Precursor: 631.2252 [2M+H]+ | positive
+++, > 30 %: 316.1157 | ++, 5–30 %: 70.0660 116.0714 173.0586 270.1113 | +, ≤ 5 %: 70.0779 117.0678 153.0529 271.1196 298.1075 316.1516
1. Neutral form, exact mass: 315.1082
2. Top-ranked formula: C15H16F3NO3
3. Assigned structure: O=C(O)C1CCCN1C(=O)CCc1ccc(C(F)(F)F)cc1
4. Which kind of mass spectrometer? Bruker timsTOF Pro 2
5. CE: 20/40/60 eV combined
6. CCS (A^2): 232.1
